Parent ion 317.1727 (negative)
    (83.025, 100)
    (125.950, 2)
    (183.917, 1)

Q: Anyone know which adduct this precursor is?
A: [M+CH3COO]-
Q: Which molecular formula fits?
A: C12H22N2O4
Q: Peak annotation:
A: 83.025 C3H3N2O-
Q: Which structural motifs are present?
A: amide; methoxy; morpholine
Q: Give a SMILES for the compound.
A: COCC1CN(C(=O)CNC(C)=O)CC(C)(C)O1
Q: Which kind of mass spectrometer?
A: Bruker timsTOF Pro 2
Q: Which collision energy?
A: 40 eV
Q: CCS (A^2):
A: 176.7
